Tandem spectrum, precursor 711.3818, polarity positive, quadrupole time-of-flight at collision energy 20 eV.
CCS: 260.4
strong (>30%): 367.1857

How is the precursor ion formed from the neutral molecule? [2M+Na]+. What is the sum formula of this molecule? C17H24N6O2. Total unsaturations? 9.
